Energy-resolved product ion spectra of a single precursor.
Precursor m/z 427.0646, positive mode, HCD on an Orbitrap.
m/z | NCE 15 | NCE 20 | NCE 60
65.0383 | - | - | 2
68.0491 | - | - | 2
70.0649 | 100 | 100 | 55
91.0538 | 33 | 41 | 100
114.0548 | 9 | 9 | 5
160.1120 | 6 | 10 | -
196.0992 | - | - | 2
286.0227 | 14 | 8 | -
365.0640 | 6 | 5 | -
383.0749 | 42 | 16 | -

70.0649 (C4H8N+) rules the low-energy spectrum, and 91.0538 (C7H7+) rules the high-energy one.
How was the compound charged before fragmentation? [M+H]+
So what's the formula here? C21H19BrN2O3
Deduced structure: N1(C(=O)OCc2ccccc2)CCCC1C(=O)c1c[nH]c2ccc(Br)cc12
Record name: benzyl 2-(5-bromo-1H-indole-3-carbonyl)pyrrolidine-1-carboxylate
